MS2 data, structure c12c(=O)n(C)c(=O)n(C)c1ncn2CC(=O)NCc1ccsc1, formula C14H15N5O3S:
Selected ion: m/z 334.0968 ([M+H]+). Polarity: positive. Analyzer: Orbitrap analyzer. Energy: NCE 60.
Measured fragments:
high, above 30% of base peak: m/z 97.0103 [C5H5S+]
mid, 5-30%: m/z 85.0102 [C4H5S+]; 124.0503; 181.0721 [C7H9N4O2+]
low, below 5%: m/z 113.0052
